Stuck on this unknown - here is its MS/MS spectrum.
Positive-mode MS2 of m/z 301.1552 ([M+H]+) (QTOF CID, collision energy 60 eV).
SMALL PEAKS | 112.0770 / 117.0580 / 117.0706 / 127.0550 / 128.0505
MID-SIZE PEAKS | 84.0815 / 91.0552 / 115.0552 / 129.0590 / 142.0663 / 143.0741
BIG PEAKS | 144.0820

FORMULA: C17H20N2O3
GROUPS: carboxylic acid; amide; benzene ring; indole; piperidine
SMILES: Cc1ccc2c(CC(=O)N3CCCC(C(=O)O)C3)c[nH]c2c1
NAME: 1-[2-(6-methyl-1H-indol-3-yl)acetyl]piperidine-3-carboxylic acid
